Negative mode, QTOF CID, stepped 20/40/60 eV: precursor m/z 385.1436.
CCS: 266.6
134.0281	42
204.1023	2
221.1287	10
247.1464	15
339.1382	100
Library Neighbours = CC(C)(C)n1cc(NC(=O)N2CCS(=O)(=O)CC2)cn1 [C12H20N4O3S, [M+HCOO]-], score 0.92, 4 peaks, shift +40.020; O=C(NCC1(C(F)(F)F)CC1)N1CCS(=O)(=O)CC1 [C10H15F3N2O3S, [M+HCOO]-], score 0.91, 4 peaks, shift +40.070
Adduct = [M+HCOO]-
Candidate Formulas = C16H24N2O4S (-0.8 ppm), C21H21FO3 (-6.1 ppm), C14H21FN6OS (-8.1 ppm); 59 CHNOPSFCl formulas within 10 ppm
Formula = C16H24N2O4S
Smiles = c1ccc(CNC(=O)N2CCS(=O)(=O)CC2)cc1COC(C)C
Name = 1,1-dioxo-N-({3-[(propan-2-yloxy)methyl]phenyl}methyl)-1lambda6-thiomorpholine-4-carboxamide
